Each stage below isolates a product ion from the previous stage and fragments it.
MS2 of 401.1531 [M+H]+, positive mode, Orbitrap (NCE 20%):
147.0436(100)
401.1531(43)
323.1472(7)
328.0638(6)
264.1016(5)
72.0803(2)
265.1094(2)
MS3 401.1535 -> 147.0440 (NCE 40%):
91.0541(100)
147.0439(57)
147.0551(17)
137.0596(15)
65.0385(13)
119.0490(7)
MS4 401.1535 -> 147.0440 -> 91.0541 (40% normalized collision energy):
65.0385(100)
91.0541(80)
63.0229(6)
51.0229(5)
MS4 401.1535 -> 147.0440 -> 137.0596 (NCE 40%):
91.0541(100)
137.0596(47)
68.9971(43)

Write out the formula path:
C21H25N2O4S+ -(C12H18N2O2S)-> C9H7O2+ -(C2O2)-> C7H7+
Formula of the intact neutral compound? C21H24N2O4S. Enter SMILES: CCN(CC)S(=O)(=O)c1ccc2c(c1)CCN2C(=O)c1ccc2c(c1)CCO2.
